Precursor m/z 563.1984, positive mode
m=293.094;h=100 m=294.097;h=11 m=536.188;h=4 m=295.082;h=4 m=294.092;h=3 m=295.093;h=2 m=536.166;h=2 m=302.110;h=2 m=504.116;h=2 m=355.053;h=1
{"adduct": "[2M+Na]+", "formula": "C12H18N2O3S", "instrument": "Bruker timsTOF Pro 2", "collision_energy": "20 eV", "ccs": "219.6"}
